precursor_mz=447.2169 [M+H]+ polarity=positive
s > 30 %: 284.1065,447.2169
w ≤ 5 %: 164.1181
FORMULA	C21H30N6O3S
FRAGMENTS	284.1065 C12H18N3O3S+, 164.1181 C9H14N3+
SMILES	CC(C)n1cnc(S(=O)(=O)N2CCCC(C(=O)N3CCN(c4ccccn4)CC3)C2)c1
NAME	1-(1-{[1-(PROPAN-2-YL)-1H-IMIDAZOL-4-YL]SULFONYL}PIPERIDINE-3-CARBONYL)-4-(PYRIDIN-2-YL)PIPERAZINE
INSTRUMENT	Orbitrap ID-X
COLLISION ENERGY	NCE 20%
